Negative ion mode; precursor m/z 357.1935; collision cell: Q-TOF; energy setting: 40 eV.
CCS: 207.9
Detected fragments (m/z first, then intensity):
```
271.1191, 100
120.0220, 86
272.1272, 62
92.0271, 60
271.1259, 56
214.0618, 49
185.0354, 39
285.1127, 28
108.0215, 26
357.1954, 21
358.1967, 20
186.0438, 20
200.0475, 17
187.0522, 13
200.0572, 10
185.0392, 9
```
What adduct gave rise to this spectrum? [M-H]-. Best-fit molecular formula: C19H26N4O3. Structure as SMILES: CN(C)CCn1cc(NC(=O)c2ccc(OCC3CCCO3)cc2)cn1.
